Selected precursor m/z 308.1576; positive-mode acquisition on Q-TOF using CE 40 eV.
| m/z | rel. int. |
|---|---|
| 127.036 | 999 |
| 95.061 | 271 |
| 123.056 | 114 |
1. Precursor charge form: [M+H]+
2. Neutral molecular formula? C16H19F2N3O
3. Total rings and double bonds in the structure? 8
4. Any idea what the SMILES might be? CCCC(NC(=O)Cc1cc(C)[nH]n1)c1ccc(F)cc1F
